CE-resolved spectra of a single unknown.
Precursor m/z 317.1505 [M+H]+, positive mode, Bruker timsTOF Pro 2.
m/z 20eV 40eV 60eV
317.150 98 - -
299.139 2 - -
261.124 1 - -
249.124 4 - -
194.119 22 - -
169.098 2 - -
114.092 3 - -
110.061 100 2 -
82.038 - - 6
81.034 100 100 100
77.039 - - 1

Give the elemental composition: C17H20N2O4
SMILES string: O=C(NC1CC2CCC1O2)N(Cc1ccco1)Cc1ccco1
What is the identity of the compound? 1,1-bis[(furan-2-yl)methyl]-3-{7-oxabicyclo[2.2.1]heptan-2-yl}urea
